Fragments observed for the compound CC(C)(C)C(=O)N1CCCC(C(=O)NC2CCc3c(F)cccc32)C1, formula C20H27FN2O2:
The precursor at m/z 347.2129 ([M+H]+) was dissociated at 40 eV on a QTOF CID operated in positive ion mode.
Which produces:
84.081=0.133; 100.076=0.037; 111.092=0.168; 112.076=0.273; 115.054=0.087; 129.103=0.228; 133.045=0.039; 135.061=1.000; 168.139=0.152; 196.134=0.144
CCS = 187.0
